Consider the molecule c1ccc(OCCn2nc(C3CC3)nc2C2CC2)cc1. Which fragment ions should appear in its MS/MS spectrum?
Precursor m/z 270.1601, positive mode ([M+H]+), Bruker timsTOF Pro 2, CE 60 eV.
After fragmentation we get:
# >30%
77.0390 [C6H5+], 91.0546 [C7H7+], 134.0717 [C7H8N3+], 148.0877 [C8H10N3+], 162.1033 [C9H12N3+]
# 5-30%
68.0497, 78.0342, 81.0450, 95.0607, 103.0548 [C8H7+], 120.0557 [C6H6N3+], 122.0719 [C6H8N3+], 123.0793 [C8H11O+], 150.1028 [C8H12N3+], 160.0874 [C9H10N3+], 176.1188 [C10H14N3+]
CCS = 165.6
